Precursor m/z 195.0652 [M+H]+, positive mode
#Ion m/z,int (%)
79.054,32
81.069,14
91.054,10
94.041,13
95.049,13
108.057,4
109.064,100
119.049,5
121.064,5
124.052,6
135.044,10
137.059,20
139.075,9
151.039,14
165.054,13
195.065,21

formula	C10H10O4
fragments	165.054 C9H9O3+, 151.039 C8H7O3+, 137.059 C8H9O2+, 109.064 C7H9O+, 95.049 C6H7O+, 94.041 C6H6O+, 91.054 C7H7+, 79.054 C6H7+
smiles	c1c(OC)cc2c(c1OC)C(=O)OC2
name	5,7-Dimethoxyphthalide
reported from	Helichrysum italicum
instrument	Orbitrap ID-X
collision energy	45% (normalized)
